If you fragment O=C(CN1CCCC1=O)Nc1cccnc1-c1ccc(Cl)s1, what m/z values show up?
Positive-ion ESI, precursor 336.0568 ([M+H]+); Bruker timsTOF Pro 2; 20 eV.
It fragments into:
m/z         intensidade atribuição
98.061      0.859       C5H8NO+
126.056     0.618       C6H8NO2+
211.010     0.251       C9H8ClN2S+
336.057     1.000       C15H15ClN3O2S+
